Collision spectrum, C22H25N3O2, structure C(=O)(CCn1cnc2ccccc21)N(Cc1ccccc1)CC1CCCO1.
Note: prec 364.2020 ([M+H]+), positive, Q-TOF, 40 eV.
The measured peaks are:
91.0542: 100 "C7H7+"
246.1493: 46 "C15H20NO2+"
85.0648: 18 "C5H9O+"
67.0540: 4 "C5H7+"
162.0915: 4 "C10H12NO+"
154.0871: 4 "C8H12NO2+"
364.2013: 4 "C22H26N3O2+"
209.1079: 4
83.0491: 4 "C5H7O+"
173.0706: 2 "C10H9N2O+"
CCS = 184.0
